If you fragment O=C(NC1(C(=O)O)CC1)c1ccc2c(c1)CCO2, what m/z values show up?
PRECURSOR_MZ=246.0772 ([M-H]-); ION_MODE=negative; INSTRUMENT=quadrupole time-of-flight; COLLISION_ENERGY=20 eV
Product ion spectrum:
119.051 42
147.045 3
173.048 26
174.056 9
175.077 9
200.072 6
202.088 77
246.077 100
CCS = 164.0
